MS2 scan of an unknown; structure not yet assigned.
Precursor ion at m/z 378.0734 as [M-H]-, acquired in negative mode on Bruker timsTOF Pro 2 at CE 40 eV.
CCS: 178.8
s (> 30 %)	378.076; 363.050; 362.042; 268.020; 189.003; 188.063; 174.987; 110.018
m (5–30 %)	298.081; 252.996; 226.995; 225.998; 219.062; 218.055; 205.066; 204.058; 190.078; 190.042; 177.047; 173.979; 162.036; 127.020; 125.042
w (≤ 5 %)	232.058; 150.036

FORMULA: C17H15F2N3O3S
SMILES: COc1cc(S(=O)(=O)Nc2ccnn2Cc2ccc(F)cc2)ccc1F
